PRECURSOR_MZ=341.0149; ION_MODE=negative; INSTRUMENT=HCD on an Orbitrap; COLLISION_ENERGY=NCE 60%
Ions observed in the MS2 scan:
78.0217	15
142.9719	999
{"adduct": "[M+Cl]-", "neutral_mass": "306.0454", "formula": "C12H11ClN6S", "smiles": "Clc1ccc(SCCNc2ccc3nnnn3n2)cc1"}
